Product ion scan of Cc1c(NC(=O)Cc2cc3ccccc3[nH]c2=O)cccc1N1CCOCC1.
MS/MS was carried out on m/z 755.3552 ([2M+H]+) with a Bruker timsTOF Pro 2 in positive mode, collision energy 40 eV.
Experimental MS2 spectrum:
158.062 4
186.056 100 C11H8NO2+
187.051 7
193.134 57 C11H17N2O+
194.132 4
378.180 68 C22H24N3O3+
CCS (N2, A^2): 254.0
